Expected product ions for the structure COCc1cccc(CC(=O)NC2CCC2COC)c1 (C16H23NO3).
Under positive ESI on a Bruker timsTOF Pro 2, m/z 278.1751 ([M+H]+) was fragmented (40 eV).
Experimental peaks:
148.0762 (30, C9H10NO+), 135.0803 (39, C9H11O+), 131.0493 (175, C9H7O+), 129.0700 (33), 114.0916 (22, C6H12NO+), 105.0702 (999, C8H9+), 103.0545 (101, C8H7+), 91.0545 (21, C7H7+), 84.0811 (229, C5H10N+), 82.0652 (46, C5H8N+), 79.0545 (79, C6H7+), 77.0389 (62, C6H5+), 67.0547 (69, C5H7+)
CCS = 246.4
